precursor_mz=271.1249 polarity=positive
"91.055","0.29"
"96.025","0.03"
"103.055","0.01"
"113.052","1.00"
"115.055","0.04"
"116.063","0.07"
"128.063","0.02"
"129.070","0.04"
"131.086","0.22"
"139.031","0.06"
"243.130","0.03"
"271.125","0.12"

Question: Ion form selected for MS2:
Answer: [M+H]+
Question: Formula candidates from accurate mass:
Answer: C16H15FN2O (+2.9 ppm), C6H13F3N8O (+4.4 ppm), C8H19FN4O3S (+5.3 ppm); 24 CHNOPSFCl formulas within 10 ppm
Question: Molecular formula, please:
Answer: C16H15FN2O
Question: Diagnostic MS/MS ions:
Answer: 91.055 = benzyl/tropylium
Question: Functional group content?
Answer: amide; benzene ring; pyridine; aryl fluoride
Question: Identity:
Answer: 2-cyclopropyl-N-(3-fluoropyridin-4-yl)-2-phenylacetamide
Question: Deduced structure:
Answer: O=C(Nc1ccncc1F)C(c1ccccc1)C1CC1
Question: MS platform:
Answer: Bruker timsTOF Pro 2
Question: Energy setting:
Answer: stepped 20/40/60 eV
Question: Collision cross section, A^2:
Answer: 165.8
